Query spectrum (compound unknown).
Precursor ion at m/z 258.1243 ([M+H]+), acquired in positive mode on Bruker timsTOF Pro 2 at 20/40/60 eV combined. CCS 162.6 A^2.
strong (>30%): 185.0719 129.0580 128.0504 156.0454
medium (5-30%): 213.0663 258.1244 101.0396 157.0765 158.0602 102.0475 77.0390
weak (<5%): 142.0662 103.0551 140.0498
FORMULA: C14H15N3O2
SMILES: c1ncc2ccccc2c1C(=O)NCC(=O)N(C)C
